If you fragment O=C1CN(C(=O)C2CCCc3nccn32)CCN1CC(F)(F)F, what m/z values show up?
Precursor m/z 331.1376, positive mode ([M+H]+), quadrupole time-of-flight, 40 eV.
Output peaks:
strong (>30%): 331.138 [C14H18F3N4O2+] 121.077
medium (5-30%): 149.072 122.084 [C7H10N2+] 123.092 [C7H11N2+] 119.061 151.088
weak (<5%): 107.061 181.060 81.045 [C4H5N2+] 106.053 95.061
Ion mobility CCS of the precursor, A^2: 171.0
